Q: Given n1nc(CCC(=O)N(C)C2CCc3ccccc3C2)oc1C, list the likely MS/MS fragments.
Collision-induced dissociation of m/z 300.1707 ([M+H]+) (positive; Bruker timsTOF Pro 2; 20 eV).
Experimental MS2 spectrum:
idx	mass/charge	Intensity %	annotation
1	91.055	3	C7H7+
2	131.086	84	C10H11+
3	139.051	100	C6H7N2O2+
4	152.082	7	C7H10N3O+
5	162.129	6	C11H16N+
6	170.093	87	C7H12N3O2+
7	300.171	36	C17H22N3O2+
CCS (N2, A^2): 175.6
